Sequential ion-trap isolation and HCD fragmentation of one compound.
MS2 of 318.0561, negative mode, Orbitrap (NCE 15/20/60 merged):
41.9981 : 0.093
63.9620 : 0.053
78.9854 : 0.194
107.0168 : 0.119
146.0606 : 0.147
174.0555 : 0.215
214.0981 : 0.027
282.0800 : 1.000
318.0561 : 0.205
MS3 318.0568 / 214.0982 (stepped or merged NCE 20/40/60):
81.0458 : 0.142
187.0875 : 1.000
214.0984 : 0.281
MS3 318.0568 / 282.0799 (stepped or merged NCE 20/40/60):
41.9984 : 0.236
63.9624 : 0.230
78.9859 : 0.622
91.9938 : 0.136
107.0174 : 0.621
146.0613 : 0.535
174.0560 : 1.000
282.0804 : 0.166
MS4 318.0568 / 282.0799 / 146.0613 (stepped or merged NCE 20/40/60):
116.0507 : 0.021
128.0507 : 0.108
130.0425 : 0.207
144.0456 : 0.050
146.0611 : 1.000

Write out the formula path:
C13H17ClNO4S-, minus ClH gives C13H16NO4S-, minus C4H8O3S gives C9H8NO-
Adduct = [M+Cl]-
Formula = C13H17NO4S
Smiles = O=S(C)(=O)C(C)C(=O)NC1c2ccccc2CC1O
